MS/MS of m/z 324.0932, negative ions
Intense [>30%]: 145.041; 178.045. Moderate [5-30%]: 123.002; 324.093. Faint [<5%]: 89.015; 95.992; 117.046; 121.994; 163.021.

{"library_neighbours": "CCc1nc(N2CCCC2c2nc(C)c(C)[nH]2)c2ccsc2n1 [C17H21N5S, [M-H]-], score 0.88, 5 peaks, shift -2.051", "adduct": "[M-H]-", "neutral_mass": "325.0997", "candidate_formulas": "C16H21ClNO2P (+1.9 ppm), C16H15N5OS (+2.3 ppm), C13H13F6N3 (-2.7 ppm), C12H21Cl2F4N (+5.4 ppm), C8H14ClF2N9O (+8.3 ppm); 58 CHNOPSFCl formulas within 10 ppm", "formula": "C16H15N5OS", "fragments": "178.045 C8H8N3S-, 145.041 C8H5N2O-, 117.046 C7H5N2-", "smiles": "c12nc(CC)nc(NCc3ccc4[nH]c(=O)[nH]c4c3)c1ccs2", "instrument": "Bruker timsTOF Pro 2", "collision_energy": "stepped 20/40/60 eV", "ccs": "189.4"}
